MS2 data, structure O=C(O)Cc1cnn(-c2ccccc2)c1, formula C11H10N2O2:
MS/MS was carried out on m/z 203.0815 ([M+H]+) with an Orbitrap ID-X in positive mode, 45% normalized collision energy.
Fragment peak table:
103.0540 / 6.3%,
104.0492 / 8.9%,
117.0571 / 7.8%,
128.0493 / 9.7% "C9H6N+",
130.0650 / 40.8%,
140.0494 / 9.5% "C10H6N+",
156.0681 / 5.8% "C10H8N2+",
157.0760 / 100.0% "C10H9N2+"
